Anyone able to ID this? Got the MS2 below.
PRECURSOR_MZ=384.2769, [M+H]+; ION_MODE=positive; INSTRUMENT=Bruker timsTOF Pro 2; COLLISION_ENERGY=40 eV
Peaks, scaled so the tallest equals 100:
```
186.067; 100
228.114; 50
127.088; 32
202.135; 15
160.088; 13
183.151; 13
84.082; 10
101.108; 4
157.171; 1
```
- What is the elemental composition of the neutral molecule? C22H33N5O
- Which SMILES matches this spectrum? CC(C)n1nc(-c2ccccc2)cc1NC(=O)NC1CCN(C(C)(C)C)CC1
